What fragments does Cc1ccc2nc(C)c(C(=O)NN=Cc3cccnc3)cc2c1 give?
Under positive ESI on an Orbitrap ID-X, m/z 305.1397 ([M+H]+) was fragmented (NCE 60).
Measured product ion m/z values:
105.045 75 C6H5N2+
129.070 209
130.065 87
141.057 39 C10H7N+
143.073 144 C10H9N+
144.081 440 C10H10N+
155.060 39 C10H7N2+
156.081 999 C11H10N+
157.088 968 C11H11N+
158.060 38
158.096 296 C11H12N+
171.092 420 C11H11N2+
172.099 49 C11H12N2+
183.092 253 C12H11N2+
184.076 152 C12H10NO+
199.086 545 C12H11N2O+
